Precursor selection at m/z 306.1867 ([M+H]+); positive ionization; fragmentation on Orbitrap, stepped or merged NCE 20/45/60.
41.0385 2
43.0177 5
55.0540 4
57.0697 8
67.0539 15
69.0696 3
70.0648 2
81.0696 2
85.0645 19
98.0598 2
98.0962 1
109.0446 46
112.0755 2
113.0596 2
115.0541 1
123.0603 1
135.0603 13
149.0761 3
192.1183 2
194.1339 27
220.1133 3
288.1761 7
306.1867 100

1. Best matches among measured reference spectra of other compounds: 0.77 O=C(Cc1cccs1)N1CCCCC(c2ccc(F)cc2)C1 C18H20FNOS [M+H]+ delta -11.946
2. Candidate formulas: C18H24FNO2 (+1.0 ppm), C11H24FN7S (-1.2 ppm), C15H25F2NO3 (-2.7 ppm), C13H25ClFN5 (+3.8 ppm), C21H23NO (+4.8 ppm); 6 CHNOPSFCl formulas within 5 ppm
3. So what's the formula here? C18H24FNO2
4. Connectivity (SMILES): O=C(C1CCOCC1)N1CCCCC(c2ccc(F)cc2)C1
